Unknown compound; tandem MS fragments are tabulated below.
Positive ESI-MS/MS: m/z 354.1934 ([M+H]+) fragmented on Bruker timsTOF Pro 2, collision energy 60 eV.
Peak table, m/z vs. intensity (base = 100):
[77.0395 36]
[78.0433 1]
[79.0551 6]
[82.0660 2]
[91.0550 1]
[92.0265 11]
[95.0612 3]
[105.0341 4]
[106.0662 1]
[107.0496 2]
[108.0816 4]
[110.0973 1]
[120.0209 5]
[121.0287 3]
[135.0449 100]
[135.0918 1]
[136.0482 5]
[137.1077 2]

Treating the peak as [M+H]+ leaves a neutral of 354.1934 - 1.0073 = 353.1861 Da.
Of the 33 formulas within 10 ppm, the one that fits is C19H23N5O2 (+2.7 ppm, RDBE 11).
Main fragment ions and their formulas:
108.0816 C7H10N+, loss of C12H14N4O2
105.0341 C7H5O+, loss of C12H19N5O
95.0612 C5H7N2+, loss of C14H17N3O2
79.0551 C6H7+, loss of C13H17N5O2
77.0395 C6H5+, loss of C13H19N5O2; phenyl
Substructures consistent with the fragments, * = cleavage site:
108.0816 *CCN1CCC(*)CC1
105.0341 *c1ccccc1OC
95.0612 *CCn1cccn1
79.0551 *c1ccccc1*
Pretty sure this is c1ccc(OC)c(-c2nc(C3CCN(CCn4cccn4)CC3)no2)c1 - formula checks out as C19H23N5O2.
